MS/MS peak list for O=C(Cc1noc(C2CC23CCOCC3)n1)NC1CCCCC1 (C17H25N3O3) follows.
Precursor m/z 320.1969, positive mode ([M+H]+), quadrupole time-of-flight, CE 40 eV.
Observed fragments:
77.039 259 C6H5+
79.055 70 C6H7+
81.071 75 C6H9+
83.086 128 C6H11+
91.055 389 C7H7+
93.071 999 C7H9+
95.050 68 C6H7O+
100.052 99 C3H6N3O+
109.066 102 C7H9O+
120.081 76 C8H10N+
121.065 123 C8H9O+
139.076 570
193.098 193 C10H13N2O2+
195.113 133 C10H15N2O2+
221.093 505 C11H13N2O3+
238.119 97 C11H16N3O3+
